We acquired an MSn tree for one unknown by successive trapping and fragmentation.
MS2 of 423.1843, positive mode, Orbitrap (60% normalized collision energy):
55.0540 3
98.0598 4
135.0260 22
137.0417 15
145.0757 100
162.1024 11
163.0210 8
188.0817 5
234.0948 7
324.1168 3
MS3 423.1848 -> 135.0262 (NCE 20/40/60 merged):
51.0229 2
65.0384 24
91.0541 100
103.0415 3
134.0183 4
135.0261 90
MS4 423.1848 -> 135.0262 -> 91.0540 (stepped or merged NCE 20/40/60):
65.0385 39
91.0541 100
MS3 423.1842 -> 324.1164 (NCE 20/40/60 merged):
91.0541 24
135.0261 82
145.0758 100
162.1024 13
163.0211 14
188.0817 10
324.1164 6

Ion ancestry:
C23H27N4O2S+ -(C15H20N4O2)-> C8H7S+ -(CS)-> C7H7+
C23H27N4O2S+ -(C5H9NO)-> C18H18N3OS+
Adduct: [M+H]+
Formula: C23H26N4O2S
Smiles: C(=O)(NCc1nc2ccccc2n1C)C1CCc2sc(C(=O)N3CCCC3)cc2C1
